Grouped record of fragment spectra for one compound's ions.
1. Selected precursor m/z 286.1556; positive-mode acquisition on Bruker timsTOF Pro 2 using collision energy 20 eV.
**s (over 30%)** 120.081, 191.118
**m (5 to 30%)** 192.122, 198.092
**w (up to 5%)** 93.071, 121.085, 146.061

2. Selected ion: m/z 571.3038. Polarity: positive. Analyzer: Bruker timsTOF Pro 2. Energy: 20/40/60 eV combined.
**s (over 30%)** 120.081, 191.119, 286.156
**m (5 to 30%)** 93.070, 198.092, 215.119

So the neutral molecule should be 285.1483 from 286.1556 as [M+H]+; 285.1483 from 571.3038 as [2M+H]+.
Formula	C16H19N3O2
Fragments	from the [2M+H]+ precursor, 286.156 C16H20N3O2+, 215.119 C13H15N2O+, 198.092 C13H12NO+, 191.119 C11H15N2O+, 120.081 C8H10N+
Smiles	CCNC(=O)NCc1ccc(Cn2ccccc2=O)cc1
Name	3-ethyl-1-({4-[(2-oxo-1,2-dihydropyridin-1-yl)methyl]phenyl}methyl)urea
